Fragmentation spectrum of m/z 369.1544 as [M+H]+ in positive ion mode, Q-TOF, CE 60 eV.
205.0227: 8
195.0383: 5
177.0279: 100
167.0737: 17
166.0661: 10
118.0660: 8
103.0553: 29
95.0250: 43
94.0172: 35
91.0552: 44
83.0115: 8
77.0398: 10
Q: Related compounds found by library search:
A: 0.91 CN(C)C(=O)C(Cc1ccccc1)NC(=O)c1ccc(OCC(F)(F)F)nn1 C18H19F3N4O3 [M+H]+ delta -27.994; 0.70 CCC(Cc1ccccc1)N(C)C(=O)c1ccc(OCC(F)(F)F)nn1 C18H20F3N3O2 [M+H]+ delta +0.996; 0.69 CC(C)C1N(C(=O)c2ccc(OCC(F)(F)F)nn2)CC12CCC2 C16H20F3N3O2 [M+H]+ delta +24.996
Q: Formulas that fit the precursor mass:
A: C19H28O3S2 (-2.3 ppm), C17H19F3N4O2 (+3.0 ppm), C19H25FO4S (+3.7 ppm), C14H23F3N4O2S (-6.1 ppm), C14H20N6O6 (+7.3 ppm); 89 CHNOPSFCl formulas within 10 ppm
Q: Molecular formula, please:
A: C17H19F3N4O2
Q: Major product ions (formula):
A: 205.0227 C7H4F3N2O2+, 177.0279 C6H4F3N2O+, 83.0115 C2H2F3+
Q: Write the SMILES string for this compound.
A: CN(C)C(CNC(=O)c1ccc(OCC(F)(F)F)nn1)c1ccccc1
